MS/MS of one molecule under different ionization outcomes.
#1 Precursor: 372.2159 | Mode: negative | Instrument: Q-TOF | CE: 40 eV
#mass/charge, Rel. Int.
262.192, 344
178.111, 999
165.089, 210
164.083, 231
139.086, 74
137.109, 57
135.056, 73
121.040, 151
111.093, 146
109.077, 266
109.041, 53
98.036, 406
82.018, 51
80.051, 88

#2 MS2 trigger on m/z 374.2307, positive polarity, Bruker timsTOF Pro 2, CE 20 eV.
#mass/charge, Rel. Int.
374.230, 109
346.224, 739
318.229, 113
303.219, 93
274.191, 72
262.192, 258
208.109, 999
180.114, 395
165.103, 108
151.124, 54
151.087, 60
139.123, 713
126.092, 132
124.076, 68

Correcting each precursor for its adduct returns 373.2232 from 372.2159 as [M-H]-; 373.2234 from 374.2307 as [M+H]+.
1. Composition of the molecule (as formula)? C18H27N7O2
2. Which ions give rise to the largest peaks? from the [M+H]+ precursor, 262.192 C15H24N3O+; 208.109 C10H14N3O2+; 180.114 C9H14N3O+; 139.123 C8H15N2+; 126.092 C7H12NO+
3. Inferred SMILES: O=C(Cn1cnnn1)N1CCCC(Cc2nc(C3CCCCCC3)no2)C1
